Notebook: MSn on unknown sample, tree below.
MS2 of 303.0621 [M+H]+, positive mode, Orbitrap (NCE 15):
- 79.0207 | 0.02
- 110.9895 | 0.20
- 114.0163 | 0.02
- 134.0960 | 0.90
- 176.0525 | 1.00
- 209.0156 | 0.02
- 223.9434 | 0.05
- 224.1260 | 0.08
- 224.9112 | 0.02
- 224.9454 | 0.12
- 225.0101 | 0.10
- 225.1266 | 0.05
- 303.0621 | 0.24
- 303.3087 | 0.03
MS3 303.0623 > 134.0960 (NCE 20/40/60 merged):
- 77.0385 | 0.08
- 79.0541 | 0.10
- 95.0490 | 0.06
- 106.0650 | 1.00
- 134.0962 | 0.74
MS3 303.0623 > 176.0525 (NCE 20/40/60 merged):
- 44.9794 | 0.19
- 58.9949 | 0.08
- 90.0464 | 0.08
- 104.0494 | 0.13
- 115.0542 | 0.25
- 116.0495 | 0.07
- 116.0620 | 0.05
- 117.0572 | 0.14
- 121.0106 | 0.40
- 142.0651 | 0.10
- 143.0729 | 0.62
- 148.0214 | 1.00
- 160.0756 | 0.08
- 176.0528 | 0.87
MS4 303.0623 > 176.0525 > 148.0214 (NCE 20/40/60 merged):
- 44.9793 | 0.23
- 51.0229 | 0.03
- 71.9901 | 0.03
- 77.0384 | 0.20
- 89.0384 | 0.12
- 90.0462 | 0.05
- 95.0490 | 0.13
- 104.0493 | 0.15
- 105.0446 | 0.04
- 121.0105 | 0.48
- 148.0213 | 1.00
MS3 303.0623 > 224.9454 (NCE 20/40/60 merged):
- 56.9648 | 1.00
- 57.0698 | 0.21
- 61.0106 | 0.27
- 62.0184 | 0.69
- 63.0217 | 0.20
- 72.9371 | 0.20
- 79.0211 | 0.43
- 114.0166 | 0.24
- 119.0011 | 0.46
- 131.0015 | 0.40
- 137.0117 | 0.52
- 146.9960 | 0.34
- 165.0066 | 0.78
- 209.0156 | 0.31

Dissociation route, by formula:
C15H15N2OS2+ -(C6H3NOS2)-> C9H12N+
C15H15N2OS2+ -(C5H5NOS)-> C10H10NS+ -(C2H4)-> C8H6NS+
FORMULA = C15H14N2OS2
SMILES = O=C(NC(=S)N1CCCc2ccccc21)c1cccs1
